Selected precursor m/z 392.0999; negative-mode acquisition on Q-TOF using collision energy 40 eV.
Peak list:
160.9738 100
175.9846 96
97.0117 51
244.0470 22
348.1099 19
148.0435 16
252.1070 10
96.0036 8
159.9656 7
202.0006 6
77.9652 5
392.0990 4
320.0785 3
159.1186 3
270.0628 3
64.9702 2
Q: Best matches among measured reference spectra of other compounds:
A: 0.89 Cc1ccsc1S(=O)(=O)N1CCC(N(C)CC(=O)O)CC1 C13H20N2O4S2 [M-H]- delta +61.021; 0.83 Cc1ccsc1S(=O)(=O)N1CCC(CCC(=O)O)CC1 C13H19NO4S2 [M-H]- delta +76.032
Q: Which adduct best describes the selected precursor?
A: [M-H]-
Q: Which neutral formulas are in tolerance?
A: C19H23NO4S2 (+0.8 ppm), C14H30Cl2NO3PS (+2.7 ppm), C13H25F2NO6S2 (-5.0 ppm), C17H22F3NO2S2 (+7.0 ppm); 150 CHNOPSFCl formulas within 10 ppm
Q: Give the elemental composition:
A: C19H23NO4S2
Q: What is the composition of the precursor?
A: C19H22NO4S2-
Q: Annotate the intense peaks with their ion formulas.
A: 175.9846 C5H6NO2S2-; 160.9738 C5H5O2S2-; 97.0117 C5H5S-
Q: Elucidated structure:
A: C1CN(S(=O)(=O)c2sccc2C)CCC1C(CC(=O)O)c1ccccc1
Q: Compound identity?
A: 3-{1-[(3-methylthiophen-2-yl)sulfonyl]piperidin-4-yl}-3-phenylpropanoic acid
